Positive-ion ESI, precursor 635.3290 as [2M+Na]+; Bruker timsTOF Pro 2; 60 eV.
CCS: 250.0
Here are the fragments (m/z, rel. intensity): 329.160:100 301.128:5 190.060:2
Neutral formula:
C15H22N4O3
What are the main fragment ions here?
301.128 C13H18N4NaO3+
List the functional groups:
amide, pyrazole
Structure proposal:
NC(=O)CC1(NC(=O)c2cnn3c2OCCC3)CCCCC1
